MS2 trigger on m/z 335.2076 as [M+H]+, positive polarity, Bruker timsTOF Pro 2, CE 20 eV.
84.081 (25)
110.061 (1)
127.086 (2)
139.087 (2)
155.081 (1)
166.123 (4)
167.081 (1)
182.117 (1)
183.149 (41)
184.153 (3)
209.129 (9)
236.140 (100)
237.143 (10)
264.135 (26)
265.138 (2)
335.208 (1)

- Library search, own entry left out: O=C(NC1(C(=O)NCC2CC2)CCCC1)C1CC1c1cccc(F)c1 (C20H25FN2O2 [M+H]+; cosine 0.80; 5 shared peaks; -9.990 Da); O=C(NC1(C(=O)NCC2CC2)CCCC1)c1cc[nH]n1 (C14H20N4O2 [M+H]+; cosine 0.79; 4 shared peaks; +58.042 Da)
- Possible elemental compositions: C17H26N4O3 (-0.5 ppm), C11H27N8O2P (+2.6 ppm), C16H30O7 (+3.5 ppm), C10H23FN10O2 (+4.1 ppm), C13H30N6S2 (+8.9 ppm); 19 CHNOPSFCl formulas within 10 ppm
- State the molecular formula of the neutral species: C17H26N4O3
- Precursor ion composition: C17H27N4O3+
- What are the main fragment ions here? 264.135 C13H18N3O3+; 236.140 C12H18N3O2+; 209.129 C11H17N2O2+; 183.149 C10H19N2O+; 166.123 C10H16NO+; 84.081 C5H10N+
- SMILES: CCc1onc(C)c1NC(=O)NC1(C(=O)NCC2CC2)CCCC1
